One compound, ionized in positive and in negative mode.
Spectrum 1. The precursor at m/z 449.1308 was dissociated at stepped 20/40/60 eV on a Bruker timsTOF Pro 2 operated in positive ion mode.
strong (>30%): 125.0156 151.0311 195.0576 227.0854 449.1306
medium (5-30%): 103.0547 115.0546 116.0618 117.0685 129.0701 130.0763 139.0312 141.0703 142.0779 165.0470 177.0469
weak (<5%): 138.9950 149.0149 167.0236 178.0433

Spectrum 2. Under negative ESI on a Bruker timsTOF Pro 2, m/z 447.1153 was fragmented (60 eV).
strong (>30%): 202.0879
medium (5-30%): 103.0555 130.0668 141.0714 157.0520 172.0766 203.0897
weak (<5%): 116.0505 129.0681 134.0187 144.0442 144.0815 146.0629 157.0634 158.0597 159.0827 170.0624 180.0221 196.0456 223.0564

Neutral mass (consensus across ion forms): 448.1235 from 449.1308 as [M+H]+; 448.1226 from 447.1153 as [M-H]-
{"formula": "C22H25ClN2O4S", "fragments": "from the [M+H]+ precursor, 195.0576 C11H12ClO+, 177.0469 C11H10Cl+, 151.0311 C9H8Cl+, 139.0312 C8H8Cl+, 125.0156 C7H6Cl+", "smiles": "Clc1ccccc1C1(C(=O)N2CCc3c(cccc3S(=O)(=O)NC)C2)CCOCC1"}
